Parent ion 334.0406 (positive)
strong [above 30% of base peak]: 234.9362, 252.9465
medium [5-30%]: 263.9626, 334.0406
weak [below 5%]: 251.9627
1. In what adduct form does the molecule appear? [M+H]+
2. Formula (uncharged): C11H16IN3O
3. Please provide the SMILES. CC1CCCCN1C(=O)c1nn(C)cc1I
4. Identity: (4-iodo-1-methyl-1H-pyrazol-3-yl)(2-methylpiperidin-1-yl)methanone
5. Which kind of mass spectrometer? Orbitrap ID-X
6. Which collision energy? NCE 30
